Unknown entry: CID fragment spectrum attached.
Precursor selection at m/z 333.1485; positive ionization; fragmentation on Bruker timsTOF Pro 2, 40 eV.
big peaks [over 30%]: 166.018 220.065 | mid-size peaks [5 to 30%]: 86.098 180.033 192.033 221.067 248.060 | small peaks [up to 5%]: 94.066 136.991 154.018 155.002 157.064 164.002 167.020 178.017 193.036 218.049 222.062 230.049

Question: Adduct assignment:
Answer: [M+H]+
Question: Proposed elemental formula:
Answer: C17H21ClN4O
Question: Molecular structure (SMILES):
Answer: N#Cc1nc(N2CCC(C(=O)N3CCCCC3)CC2)ccc1Cl
